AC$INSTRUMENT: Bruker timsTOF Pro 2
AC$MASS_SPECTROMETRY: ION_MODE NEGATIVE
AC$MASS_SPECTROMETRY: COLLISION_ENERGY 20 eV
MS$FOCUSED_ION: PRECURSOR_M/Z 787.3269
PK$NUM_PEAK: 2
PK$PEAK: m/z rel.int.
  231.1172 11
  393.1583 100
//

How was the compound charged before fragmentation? [2M-H]-
State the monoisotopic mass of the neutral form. 394.1675
State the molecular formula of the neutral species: C18H26N4O4S
